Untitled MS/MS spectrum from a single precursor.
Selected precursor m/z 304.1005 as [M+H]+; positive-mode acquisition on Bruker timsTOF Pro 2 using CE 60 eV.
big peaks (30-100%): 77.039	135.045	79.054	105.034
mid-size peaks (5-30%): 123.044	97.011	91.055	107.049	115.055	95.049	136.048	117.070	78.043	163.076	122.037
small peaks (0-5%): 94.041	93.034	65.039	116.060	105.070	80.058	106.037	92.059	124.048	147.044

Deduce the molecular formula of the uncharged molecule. C16H17NO3S
functional_groups: amide; benzene ring; thiophene
Candidate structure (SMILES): s1cccc1CC(=O)NCc1cccc2c1OCCCO2
